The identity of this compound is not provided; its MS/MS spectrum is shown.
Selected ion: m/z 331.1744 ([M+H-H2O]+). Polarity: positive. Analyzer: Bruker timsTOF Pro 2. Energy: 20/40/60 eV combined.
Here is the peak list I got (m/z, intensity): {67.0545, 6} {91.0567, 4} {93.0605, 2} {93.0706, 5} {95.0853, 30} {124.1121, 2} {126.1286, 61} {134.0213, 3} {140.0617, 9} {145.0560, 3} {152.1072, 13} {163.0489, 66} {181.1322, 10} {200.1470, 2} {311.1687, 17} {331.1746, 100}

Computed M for [M+H-H2O]+: 331.1744 + 17.0033 = 348.1777
The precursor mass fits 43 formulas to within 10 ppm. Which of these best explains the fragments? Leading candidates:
C16H27F2N2O2P -0.4 ppm, 98%
C15H23F3N4O2 +1.1 ppm, 99%
C10H21FN10O3 -1.5 ppm, 96%
C8H20F4N10O +5.5 ppm, 92%
Tied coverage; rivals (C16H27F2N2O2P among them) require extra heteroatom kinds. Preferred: C15H23F3N4O2, +1.1 ppm, RDBE 5.
My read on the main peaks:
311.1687 C15H21F2N4O+, loss of hydrogen fluoride (FH)
163.0489 C6H6F3N2+, loss of C9H16N2O
152.1072 C9H14NO+, loss of C6H8F3N3
126.1286 C8H16N+, loss of C7H6F3N3O
95.0853 C7H11+, loss of C8H11F3N4O
Observed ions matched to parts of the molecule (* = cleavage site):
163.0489 *Cc1cn(C)nc1C(F)(F)F
152.1072 *C(=O)N(C)CC1CCCCC1*
126.1286 *C1CCCCC1CN(*)C
95.0853 *CC1CCCCC1*
These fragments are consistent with 1-[(2-hydroxycyclohexyl)methyl]-1-methyl-3-{[1-methyl-3-(trifluoromethyl)-1H-pyrazol-4-yl]methyl}urea, C15H23F3N4O2 (CN(CC1CCCCC1O)C(=O)NCc1cn(C)nc1C(F)(F)F).
